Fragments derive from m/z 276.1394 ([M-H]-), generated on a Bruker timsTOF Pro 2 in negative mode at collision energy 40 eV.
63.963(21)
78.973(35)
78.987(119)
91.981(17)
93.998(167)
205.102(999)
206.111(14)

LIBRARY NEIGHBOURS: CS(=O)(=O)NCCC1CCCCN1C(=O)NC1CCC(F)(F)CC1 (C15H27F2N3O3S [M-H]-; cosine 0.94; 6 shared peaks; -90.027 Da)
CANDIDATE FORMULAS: C9H17F2N7O (+1.5 ppm), C11H23N3O3S (+2.4 ppm), C14H19F4N (+4.7 ppm), C13H24ClNO3 (+8.0 ppm); 13 CHNOPSFCl formulas within 10 ppm
FORMULA: C11H23N3O3S
SMILES: N(CC)C(=O)N1CCCCC1CCNS(C)(=O)=O
NAME: N-ethyl-2-(2-methanesulfonamidoethyl)piperidine-1-carboxamide
